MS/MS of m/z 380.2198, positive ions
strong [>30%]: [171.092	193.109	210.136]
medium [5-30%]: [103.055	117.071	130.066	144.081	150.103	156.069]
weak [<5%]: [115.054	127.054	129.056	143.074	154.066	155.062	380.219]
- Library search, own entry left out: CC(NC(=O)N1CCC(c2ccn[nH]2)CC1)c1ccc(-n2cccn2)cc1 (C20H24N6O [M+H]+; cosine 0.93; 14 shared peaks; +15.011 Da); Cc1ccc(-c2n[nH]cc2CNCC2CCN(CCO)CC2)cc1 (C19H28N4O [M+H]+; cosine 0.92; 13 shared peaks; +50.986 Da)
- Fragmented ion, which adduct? [M+H]+
- What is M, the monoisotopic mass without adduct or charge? 379.2121
- Formulas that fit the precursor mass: C22H28F3NO (+0.6 ppm), C20H25N7O (+1.2 ppm), C17H31F2N3O2S (+5.3 ppm), C17H29N7OS (-7.7 ppm); 44 CHNOPSFCl formulas within 10 ppm
- Based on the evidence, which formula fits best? C20H25N7O
- Formula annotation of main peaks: 210.136 C9H16N5O+, 193.109 C9H13N4O+, 171.092 C11H11N2+, 156.069 C10H8N2+, 154.066 C11H8N+, 150.103 C8H12N3+, 130.066 C9H8N+, 103.055 C8H7+
- Structure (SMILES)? CC(NC(=O)N1CCC(c2nncn2C)CC1)c1ccc(-n2cccn2)cc1
- Compound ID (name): 4-(4-methyl-4H-1,2,4-triazol-3-yl)-N-{1-[4-(1H-pyrazol-1-yl)phenyl]ethyl}piperidine-1-carboxamide
- Which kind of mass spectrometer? Bruker timsTOF Pro 2
- Energy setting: 20/40/60 eV combined
- CCS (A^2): 184.5
